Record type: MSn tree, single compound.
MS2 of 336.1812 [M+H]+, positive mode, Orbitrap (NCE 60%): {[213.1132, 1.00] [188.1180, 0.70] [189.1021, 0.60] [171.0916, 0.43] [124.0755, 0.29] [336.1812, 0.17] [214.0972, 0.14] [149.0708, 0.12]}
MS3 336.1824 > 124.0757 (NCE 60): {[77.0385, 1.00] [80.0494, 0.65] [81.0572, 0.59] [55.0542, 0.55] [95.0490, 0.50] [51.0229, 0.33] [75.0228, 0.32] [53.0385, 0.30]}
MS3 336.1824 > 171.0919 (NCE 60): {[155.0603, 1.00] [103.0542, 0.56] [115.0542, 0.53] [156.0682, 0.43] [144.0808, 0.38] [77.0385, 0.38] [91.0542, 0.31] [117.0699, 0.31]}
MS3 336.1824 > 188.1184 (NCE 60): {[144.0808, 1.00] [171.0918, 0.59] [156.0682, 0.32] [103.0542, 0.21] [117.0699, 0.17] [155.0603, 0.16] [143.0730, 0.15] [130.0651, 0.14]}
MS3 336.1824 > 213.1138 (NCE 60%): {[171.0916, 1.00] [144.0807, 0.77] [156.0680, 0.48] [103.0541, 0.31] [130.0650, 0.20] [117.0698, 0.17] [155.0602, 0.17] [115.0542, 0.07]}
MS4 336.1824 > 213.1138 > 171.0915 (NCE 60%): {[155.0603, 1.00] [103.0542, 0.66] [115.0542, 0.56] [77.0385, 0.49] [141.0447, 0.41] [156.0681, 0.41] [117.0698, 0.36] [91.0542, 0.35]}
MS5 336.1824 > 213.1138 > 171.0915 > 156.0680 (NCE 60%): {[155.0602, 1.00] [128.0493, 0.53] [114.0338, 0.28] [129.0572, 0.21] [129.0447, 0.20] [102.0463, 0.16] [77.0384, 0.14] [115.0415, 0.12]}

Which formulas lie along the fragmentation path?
C19H22N5O+ -(C8H11N3O)-> C11H11N2+
C19H22N5O+ -(C8H8N2O)-> C11H14N3+
{"formula": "C19H21N5O", "smiles": "Cc1cc(C)c2nc(Nc3nc(=O)c4c([nH]3)CCCC4)nc(C)c2c1"}
